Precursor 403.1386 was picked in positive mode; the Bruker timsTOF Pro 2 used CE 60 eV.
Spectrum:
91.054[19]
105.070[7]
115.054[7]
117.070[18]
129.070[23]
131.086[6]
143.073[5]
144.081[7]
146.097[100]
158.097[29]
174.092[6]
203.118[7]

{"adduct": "[M+H]+", "formula": "C20H17F3N4O2", "smiles": "NC(=O)C1(c2ccccc2)CCN(Cc2nc(-c3cc(F)c(F)c(F)c3)no2)C1"}
